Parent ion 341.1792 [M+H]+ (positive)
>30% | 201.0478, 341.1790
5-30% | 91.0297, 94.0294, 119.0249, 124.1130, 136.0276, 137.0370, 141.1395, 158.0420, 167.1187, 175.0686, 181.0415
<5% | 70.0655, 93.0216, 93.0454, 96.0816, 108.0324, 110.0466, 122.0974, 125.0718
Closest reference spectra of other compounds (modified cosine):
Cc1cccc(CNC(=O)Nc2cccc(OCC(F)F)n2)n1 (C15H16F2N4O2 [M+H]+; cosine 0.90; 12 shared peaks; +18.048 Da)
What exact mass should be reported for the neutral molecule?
340.1711
Elemental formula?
C16H22F2N4O2
Assigned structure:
C(F)(F)COc1cccc(NC(=O)NC2CCN(C3CC3)CC2)n1
Instrument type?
Bruker timsTOF Pro 2
Which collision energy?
20/40/60 eV combined
CCS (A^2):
175.2
